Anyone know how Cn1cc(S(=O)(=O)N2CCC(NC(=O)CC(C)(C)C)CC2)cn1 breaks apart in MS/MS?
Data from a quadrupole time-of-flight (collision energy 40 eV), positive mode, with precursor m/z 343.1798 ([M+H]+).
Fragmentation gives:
- 71.086 = 0.04 = C5H11+
- 82.065 = 0.03 = C5H8N+
- 99.081 = 0.05 = C6H11O+
- 145.007 = 1.00 = C4H5N2O2S+
- 147.003 = 0.05
- 163.054 = 0.02 = C5H11N2O2S+
- 174.034 = 0.36
- 176.030 = 0.02
- 228.080 = 0.17 = C9H14N3O2S+
- 245.106 = 0.02 = C9H17N4O2S+
